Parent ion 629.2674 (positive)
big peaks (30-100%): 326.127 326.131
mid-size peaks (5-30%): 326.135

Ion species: [2M+Na]+. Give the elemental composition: C13H19F2N3O3. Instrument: Bruker timsTOF Pro 2. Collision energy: 40 eV. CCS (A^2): 227.6.
